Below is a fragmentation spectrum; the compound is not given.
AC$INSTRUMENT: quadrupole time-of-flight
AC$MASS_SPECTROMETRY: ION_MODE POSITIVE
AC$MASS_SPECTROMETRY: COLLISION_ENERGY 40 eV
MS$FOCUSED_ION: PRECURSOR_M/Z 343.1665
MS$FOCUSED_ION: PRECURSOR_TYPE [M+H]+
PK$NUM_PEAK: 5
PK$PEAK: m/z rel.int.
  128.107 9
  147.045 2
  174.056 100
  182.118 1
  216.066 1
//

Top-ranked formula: C19H22N2O4. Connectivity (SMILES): c1(C)ccc2c(c1)C(=O)N(CCC(=O)N1CCOC3CCCC31)C2=O.
